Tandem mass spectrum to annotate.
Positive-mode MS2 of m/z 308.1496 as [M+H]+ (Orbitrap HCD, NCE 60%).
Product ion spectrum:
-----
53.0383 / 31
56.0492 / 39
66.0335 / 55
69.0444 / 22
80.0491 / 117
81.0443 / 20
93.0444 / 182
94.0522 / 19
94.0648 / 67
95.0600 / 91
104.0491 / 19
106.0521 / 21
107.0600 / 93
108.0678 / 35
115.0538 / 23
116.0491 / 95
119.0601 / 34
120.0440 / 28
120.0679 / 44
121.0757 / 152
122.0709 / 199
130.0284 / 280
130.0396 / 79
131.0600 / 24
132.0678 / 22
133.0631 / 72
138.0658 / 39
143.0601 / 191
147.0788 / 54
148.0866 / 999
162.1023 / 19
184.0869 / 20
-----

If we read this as [M+H]+, the neutral should be 308.1496 - 1.0073 = 307.1423 Da.
With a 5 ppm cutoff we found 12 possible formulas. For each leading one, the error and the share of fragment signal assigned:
C12H17F4N5 +1.0 ppm, 76%
C17H17N5O -3.2 ppm, 99%
C9H19ClFN9 -4.1 ppm, 51%
C10H22N5O4P +4.5 ppm, 43%
Checked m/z 130.0284 again - fits C8H4NO+ under C17H17N5O, nothing fits under C12H17F4N5.
Result: C17H17N5O explains the most MS/MS signal at -3.2 ppm, RDBE 12.
Consistent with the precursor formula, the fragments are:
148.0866 C8H10N3+, loss of C9H8N2O
143.0601 C9H7N2+, loss of C8H11N3O
130.0284 C8H4NO+, loss of C9H14N4
122.0709 C6H8N3+, loss of C11H10N2O
121.0757 C7H9N2+, loss of C10H9N3O
93.0444 C5H5N2+, loss of C12H13N3O
80.0491 C5H6N+, loss of C12H12N4O
Structural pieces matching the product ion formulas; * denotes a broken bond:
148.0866 *C1CN(c2ccc(C)nn2)C1
130.0284 *C(=O)c1ccc(C#N)cc1
93.0444 *c1ccc(C)nn1
These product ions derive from Cc1ccc(N2CC(N(C)C(=O)c3ccc(C#N)cc3)C2)nn1, molecular formula C17H17N5O.
